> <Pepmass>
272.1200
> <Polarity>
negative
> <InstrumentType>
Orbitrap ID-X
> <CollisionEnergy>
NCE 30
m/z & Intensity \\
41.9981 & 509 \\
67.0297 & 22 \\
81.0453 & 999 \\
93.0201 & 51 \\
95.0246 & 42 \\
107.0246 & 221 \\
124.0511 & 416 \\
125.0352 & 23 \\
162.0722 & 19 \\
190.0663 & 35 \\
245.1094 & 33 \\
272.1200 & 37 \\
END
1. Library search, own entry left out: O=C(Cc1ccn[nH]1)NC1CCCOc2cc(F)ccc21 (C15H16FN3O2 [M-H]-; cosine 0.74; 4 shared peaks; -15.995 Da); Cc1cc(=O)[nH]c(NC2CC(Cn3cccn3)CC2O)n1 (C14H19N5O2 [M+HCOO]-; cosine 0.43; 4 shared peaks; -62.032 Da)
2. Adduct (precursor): [M-H]-
3. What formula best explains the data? C15H16FN3O
4. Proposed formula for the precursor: C15H15FN3O-
5. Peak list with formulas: 245.1094 C14H14FN2O-, 124.0511 C5H6N3O-, 107.0246 C5H3N2O-, 81.0453 C4H5N2-, 41.9981 CNO-
6. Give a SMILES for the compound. CC1(c2ccc(F)cc2)CC1NC(=O)Cc1ccn[nH]1
